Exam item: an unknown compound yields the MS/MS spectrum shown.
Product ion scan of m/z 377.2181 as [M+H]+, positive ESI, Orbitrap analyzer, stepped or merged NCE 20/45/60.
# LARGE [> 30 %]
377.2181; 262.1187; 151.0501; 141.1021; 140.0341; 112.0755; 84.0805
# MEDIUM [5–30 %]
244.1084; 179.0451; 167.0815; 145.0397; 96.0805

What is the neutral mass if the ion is [M+H]+? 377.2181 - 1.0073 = 376.2108 Da.
Within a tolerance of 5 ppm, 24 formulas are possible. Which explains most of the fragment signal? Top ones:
C19H28N4O4 -0.6 ppm, 100%
C12H28N10O2S -2.4 ppm, 88%
C12H25FN10O3 +3.5 ppm, 96%
Most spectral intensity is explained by C19H28N4O4; it sits at -0.6 ppm with RDBE 8.
Reading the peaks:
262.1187 C13H16N3O3+, loss of C6H13NO
167.0815 C8H11N2O2+, loss of C11H18N2O2
151.0501 C7H7N2O2+, loss of C12H22N2O2
141.1021 C7H13N2O+, loss of C12H16N2O3
112.0755 C6H10NO+, loss of C13H19N3O3
96.0805 C6H10N+, loss of C13H19N3O4
84.0805 C5H10N+, loss of C14H19N3O4
For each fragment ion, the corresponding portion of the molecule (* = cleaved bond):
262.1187 *CC1CCCN1C(=O)CNC(=O)c1ncccc1O
167.0815 *CC1CCCN1C(=O)CNC(*)=O
151.0501 *CNC(=O)c1ncccc1O
141.1021 *CC1CCCN1C(=O)CN*
The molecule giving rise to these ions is CC1CN(CC2CCCN2C(=O)CNC(=O)c2ncccc2O)CC(C)O1 (C19H28N4O4).
